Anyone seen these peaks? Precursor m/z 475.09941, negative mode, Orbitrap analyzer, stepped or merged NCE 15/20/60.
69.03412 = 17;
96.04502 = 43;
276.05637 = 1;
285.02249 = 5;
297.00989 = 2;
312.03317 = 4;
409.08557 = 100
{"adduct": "[M+HCOO]-", "neutral_mass": "430.1008", "formula": "C21H17ClF2N4O2", "smiles": "C1CN(c2ncnc3c(F)c(-c4c(O)cccc4F)c(Cl)cc23)CCN1C(=O)C=C"}
